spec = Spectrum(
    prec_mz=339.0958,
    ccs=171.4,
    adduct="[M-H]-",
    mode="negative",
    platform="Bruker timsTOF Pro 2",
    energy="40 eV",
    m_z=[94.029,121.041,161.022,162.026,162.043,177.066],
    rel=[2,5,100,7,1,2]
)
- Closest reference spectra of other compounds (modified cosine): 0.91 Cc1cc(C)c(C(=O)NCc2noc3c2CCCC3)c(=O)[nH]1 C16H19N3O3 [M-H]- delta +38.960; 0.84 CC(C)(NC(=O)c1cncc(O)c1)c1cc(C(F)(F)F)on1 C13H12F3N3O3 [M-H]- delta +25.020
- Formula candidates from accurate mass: C12H19F6O2P (+1.1 ppm), C16H15F3N2O3 (-1.2 ppm), C19H14F2N2O2 (+2.2 ppm), C25H12N2 (+8.9 ppm); 91 CHNOPSFCl formulas within 10 ppm
- Neutral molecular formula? C16H15F3N2O3
- Assign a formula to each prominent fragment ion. 161.022 C7H4F3O-; 121.041 C6H5N2O-
- Annotated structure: CC(Oc1ccccc1C(F)(F)F)C(=O)NCc1ccnc(O)c1
- Compound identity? N-[(2-hydroxypyridin-4-yl)methyl]-2-[2-(trifluoromethyl)phenoxy]propanamide
